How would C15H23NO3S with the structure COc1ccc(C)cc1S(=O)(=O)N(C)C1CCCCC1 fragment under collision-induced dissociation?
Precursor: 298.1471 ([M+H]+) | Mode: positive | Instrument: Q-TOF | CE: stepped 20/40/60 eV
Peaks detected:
185.0275: 100% <C8H9O3S+>
91.0544: 82% <C7H7+>
216.0699: 56% <C9H14NO3S+>
93.0695: 19% <C7H9+>
77.0387: 17% <C6H5+>
121.0657: 9% <C8H9O+>
137.0604: 7%
109.0642: 6% <C7H9O+>
83.0848: 6% <C6H11+>
65.0374: 4% <C5H5+>
78.0471: 4% <C6H6+>
187.0203: 3%
106.0389: 3% <C7H6O+>
